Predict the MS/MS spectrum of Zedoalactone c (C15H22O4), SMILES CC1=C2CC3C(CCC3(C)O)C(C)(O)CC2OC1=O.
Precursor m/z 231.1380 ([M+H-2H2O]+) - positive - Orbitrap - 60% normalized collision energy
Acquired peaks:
m/e: 43.0178 79.0540 91.0540 105.0696 119.0855 128.0617
rel_int: 358 408 1000 819 384 580
ann: [C2H3O+] [C6H7+] [C7H7+] [C8H9+] [C9H11+] [C10H8+]
